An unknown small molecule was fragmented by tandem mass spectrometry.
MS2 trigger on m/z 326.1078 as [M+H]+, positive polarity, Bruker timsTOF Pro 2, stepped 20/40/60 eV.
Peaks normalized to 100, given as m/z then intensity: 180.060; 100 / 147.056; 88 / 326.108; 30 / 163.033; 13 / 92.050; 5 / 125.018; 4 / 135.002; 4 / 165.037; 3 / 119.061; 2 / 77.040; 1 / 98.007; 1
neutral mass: 325.0997
precursor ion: C16H16N5OS+
fragments: 180.060 C8H10N3S+; 163.033 C8H7N2S+; 147.056 C8H7N2O+; 135.002 C6H3N2S+
formula: C16H15N5OS
rdbe: 12
groups: benzene ring, thiophene, imidazole, pyrimidine
smiles: c12nc(CC)nc(NCc3ccc4[nH]c(=O)[nH]c4c3)c1ccs2
